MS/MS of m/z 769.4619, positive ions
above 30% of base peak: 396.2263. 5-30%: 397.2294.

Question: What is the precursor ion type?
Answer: [2M+Na]+
Question: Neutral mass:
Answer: 373.2365
Question: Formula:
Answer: C21H31N3O3
Question: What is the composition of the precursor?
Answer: C42H62N6NaO6+
Question: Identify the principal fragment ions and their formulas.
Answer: 396.2263 C21H31N3NaO3+
Question: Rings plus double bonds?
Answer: 8
Question: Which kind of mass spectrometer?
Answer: Bruker timsTOF Pro 2
Question: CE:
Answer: 60 eV
Question: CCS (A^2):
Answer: 271.2
